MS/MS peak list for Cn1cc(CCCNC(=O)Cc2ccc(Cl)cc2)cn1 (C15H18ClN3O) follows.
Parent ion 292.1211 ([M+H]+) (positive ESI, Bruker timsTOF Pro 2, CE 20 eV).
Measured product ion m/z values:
95.061(0.06) (C5H7N2+),123.092(0.12) (C7H11N2+),125.016(0.11) (C7H6Cl+),140.119(1.00) (C7H14N3+),210.069(0.02) (C11H13ClNO+),292.122(0.95) (C15H19ClN3O+)
